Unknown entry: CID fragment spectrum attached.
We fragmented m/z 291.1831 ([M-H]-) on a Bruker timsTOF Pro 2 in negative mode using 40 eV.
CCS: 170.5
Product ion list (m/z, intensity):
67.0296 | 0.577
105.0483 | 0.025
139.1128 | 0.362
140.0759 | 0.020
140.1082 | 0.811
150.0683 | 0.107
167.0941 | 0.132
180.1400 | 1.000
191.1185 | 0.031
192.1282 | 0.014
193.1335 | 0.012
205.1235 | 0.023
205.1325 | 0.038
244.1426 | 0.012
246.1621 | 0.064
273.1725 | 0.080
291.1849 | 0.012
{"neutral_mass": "292.1899", "precursor_ion": "C15H23N4O2-", "fragments": "180.1400 C11H18NO-; 167.0941 C7H11N4O-; 150.0683 C7H8N3O-; 140.1082 C8H14NO-; 67.0296 C3H3N2-", "formula": "C15H24N4O2", "rdbe": "6", "groups": "amide; pyrazole", "smiles": "CC(Cn1cccn1)(NC(=O)C1CCCCCC1)C(N)=O"}
